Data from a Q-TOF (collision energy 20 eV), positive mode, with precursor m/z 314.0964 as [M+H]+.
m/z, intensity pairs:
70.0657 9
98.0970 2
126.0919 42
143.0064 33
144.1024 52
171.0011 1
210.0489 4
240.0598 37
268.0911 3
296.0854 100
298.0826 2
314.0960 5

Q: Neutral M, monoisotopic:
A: 313.0881
Q: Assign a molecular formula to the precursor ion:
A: C15H18ClFNO3+
Q: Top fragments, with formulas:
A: 296.0854 C15H16ClFNO2+, 240.0598 C12H12ClFNO+, 144.1024 C7H14NO2+, 143.0064 C7H5ClF+, 126.0919 C7H12NO+
Q: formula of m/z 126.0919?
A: C7H12NO+
Q: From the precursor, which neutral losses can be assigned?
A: H2O (water) to 296.0854
Q: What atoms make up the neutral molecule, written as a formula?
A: C15H17ClFNO3
Q: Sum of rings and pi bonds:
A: 7
Q: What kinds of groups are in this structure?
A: carboxylic acid; amide; benzene ring; aryl fluoride; aryl chloride
Q: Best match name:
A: 3-[2-(2-chloro-6-fluorophenyl)-N-cyclopropylacetamido]-2-methylpropanoic acid
Q: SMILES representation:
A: CC(CN(C(=O)Cc1c(F)cccc1Cl)C1CC1)C(=O)O
